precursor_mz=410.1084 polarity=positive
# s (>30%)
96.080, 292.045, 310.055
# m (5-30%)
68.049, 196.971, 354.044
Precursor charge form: [M+H]+. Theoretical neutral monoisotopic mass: 409.1001. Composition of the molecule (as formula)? C18H24BrN3O3. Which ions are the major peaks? 310.055 C13H17BrN3O+; 292.045 C13H15BrN3+; 96.080 C6H10N+. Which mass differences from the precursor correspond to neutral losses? C5H8O2 (a Boc group, as isobutene + CO2) to 310.055. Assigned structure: CC(C)(C)OC(=O)N1C2CCC(C2)C1C(=O)Nc1ccc(Br)cc1N. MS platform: Orbitrap ID-X. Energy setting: stepped or merged NCE 15/20/60.
